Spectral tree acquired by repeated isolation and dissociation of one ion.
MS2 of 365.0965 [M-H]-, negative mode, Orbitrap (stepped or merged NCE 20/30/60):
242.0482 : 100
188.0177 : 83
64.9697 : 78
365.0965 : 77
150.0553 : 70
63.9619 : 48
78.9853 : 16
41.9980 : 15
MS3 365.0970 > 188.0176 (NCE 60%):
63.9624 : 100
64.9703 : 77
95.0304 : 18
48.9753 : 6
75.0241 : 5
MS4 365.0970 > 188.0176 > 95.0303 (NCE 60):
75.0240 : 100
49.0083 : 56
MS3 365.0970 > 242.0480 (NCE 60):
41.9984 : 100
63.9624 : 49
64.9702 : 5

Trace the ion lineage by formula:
C17H18FN2O4S- -(C7H6FN)-> C10H12NO4S-
Which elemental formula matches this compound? C17H19FN2O4S. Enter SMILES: COc1cccc(C(=O)NCCS(=O)(=O)NCc2ccc(F)cc2)c1.
